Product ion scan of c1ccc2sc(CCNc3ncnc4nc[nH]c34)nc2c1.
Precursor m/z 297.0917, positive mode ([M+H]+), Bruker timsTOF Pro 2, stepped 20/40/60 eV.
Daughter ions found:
109.0116/20, 119.0362/5, 136.0627/33, 148.0625/4, 162.0379/100, 297.0921/4
Collision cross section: 165.6
